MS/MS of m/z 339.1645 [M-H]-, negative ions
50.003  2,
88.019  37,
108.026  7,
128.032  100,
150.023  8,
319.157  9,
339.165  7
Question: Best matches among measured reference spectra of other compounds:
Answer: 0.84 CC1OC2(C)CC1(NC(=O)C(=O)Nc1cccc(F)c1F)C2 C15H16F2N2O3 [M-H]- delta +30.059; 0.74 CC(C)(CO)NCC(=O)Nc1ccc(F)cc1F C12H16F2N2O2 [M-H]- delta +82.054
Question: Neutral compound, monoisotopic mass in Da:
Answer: 340.1711
Question: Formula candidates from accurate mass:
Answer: C11H28N6O2S2 (+0.8 ppm), C16H22F2N4O2 (+2.0 ppm), C14H27F2N2O3P (-2.8 ppm), C16H31ClFO2P (-4.8 ppm); 20 CHNOPSFCl formulas within 5 ppm
Question: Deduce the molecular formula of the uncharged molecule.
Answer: C16H22F2N4O2
Question: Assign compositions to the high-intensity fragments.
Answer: 319.157 C16H20FN4O2-, 150.023 C7H3FN2O-, 128.032 C6H4F2N-, 108.026 C6H3FN-, 88.019 C6H2N-
Question: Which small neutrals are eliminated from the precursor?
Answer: FH (hydrogen fluoride) to 319.157
Question: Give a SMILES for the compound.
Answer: N(CC1CCN(C(=O)N(C)C)CC1)C(=O)Nc1c(F)cccc1F
Question: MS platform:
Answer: Orbitrap ID-X, MSn scans merged into one pseudo-MS2
Question: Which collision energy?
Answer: merged NCE 20/30/40/60
